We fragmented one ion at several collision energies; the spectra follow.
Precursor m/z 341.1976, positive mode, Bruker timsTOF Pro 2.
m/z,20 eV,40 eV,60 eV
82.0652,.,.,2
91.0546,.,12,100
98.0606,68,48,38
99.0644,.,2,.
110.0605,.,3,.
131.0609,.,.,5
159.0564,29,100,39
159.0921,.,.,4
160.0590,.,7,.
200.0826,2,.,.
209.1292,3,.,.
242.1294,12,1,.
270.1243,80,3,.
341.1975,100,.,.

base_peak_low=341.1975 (C19H25N4O2+); base_peak_high=91.0546 (C7H7+)
1. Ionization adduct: [M+H]+
2. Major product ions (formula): 270.1243 C15H16N3O2+, 242.1294 C14H16N3O+, 159.0564 C9H7N2O+, 98.0606 C5H8NO+, 91.0546 C7H7+
3. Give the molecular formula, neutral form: C19H24N4O2
4. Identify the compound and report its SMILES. Cc1cccc(-c2noc(C3CCN(C(=O)N4CCCC4)CC3)n2)c1
